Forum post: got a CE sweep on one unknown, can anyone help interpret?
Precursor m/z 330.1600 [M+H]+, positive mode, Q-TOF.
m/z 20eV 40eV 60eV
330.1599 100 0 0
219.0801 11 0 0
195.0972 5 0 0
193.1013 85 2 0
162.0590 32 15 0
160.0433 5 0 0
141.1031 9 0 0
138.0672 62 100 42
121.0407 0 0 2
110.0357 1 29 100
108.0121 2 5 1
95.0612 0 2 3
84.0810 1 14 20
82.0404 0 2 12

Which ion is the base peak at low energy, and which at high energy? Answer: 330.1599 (C13H24N5O3S+) and 110.0357 (C4H4N3O+), respectively.
Fragments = 219.0801 C8H15N2O3S+; 193.1013 C7H17N2O2S+; 162.0590 C6H12NO2S+; 138.0672 C6H8N3O+; 110.0357 C4H4N3O+; 84.0810 C5H10N+; 82.0404 C3H4N3+
Formula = C13H23N5O3S
Smiles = CCn1cc(NC(=O)N(C)C2CCN(S(C)(=O)=O)CC2)cn1
